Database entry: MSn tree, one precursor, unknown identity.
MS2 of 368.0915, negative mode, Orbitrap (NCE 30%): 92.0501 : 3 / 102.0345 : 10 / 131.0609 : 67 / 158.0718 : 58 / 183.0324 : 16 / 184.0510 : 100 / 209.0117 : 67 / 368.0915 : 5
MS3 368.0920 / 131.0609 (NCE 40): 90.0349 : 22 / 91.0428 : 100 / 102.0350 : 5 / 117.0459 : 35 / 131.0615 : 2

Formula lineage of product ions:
C18H15ClN5O2-, minus C10H8ClN3O2 gives C8H7N2-
1. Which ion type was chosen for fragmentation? [M-H]-
2. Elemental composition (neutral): C18H16ClN5O2
3. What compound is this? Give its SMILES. CC(=O)Nc1cc(NC(=O)Cc2cnn(-c3ccccc3)n2)ccc1Cl
